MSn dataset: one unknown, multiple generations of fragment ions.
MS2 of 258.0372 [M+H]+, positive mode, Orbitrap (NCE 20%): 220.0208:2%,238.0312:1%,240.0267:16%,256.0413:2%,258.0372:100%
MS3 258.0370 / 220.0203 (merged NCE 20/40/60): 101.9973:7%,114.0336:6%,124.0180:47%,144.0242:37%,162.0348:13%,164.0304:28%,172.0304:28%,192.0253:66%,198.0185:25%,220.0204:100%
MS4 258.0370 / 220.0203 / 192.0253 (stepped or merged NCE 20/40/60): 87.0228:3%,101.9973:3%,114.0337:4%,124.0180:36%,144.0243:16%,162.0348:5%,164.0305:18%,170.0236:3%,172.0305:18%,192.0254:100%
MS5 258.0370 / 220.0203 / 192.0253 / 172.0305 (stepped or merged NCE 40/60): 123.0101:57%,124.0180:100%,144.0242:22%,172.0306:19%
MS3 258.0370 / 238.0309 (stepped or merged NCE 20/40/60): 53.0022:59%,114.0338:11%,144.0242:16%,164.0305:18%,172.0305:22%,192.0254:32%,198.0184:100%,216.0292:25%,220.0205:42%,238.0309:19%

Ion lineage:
C11H7F3NO3+, minus FH3O gives C11H4F2NO2+, minus CO gives C10H4F2NO+
C11H7F3NO3+, minus FH gives C11H6F2NO3+
Based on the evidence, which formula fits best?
C11H6F3NO3
Output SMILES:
O=C(O)c1c[nH]c2c(C(F)(F)F)cccc2c1=O
